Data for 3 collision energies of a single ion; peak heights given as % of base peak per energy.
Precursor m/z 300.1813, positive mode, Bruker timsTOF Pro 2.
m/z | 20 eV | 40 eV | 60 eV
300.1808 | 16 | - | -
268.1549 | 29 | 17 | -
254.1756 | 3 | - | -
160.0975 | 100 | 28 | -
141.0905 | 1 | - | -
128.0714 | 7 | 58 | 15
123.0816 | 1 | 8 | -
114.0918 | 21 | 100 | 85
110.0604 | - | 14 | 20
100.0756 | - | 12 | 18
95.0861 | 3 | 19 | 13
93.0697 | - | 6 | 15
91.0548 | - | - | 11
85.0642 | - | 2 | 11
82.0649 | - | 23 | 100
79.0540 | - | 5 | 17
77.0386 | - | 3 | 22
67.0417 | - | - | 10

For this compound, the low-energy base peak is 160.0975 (C7H14NO3+) and the high-energy base peak is 82.0649 (C5H8N+).
{"adduct": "[M+H]+", "fragments": "268.1549 C14H22NO4+, 160.0975 C7H14NO3+, 128.0714 C6H10NO2+, 114.0918 C6H12NO+, 110.0604 C6H8NO+, 100.0756 C5H10NO+, 95.0861 C7H11+, 93.0697 C7H9+", "formula": "C15H25NO5", "smiles": "COCC1(C(=O)O)CCCN1C(=O)CCC1CCOCC1", "name": "2-(methoxymethyl)-1-[3-(oxan-4-yl)propanoyl]pyrrolidine-2-carboxylic acid"}
